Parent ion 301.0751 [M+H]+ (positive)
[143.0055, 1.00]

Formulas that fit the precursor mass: C13H14ClFN2O3 (+0.4 ppm), C14H12N4O2S (-0.9 ppm), C8H11F3N4O5 (-1.1 ppm), C11H16ClF3N2S (+1.1 ppm); 26 CHNOPSFCl formulas within 5 ppm. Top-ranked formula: C13H14ClFN2O3. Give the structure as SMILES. O=C(O)CC1C(=O)NCCN1Cc1ccc(F)cc1Cl. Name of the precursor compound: [1-(2-chloro-4-fluorobenzyl)-3-oxo-2-piperazinyl]acetic acid. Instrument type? Orbitrap ID-X. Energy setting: 60% (normalized).
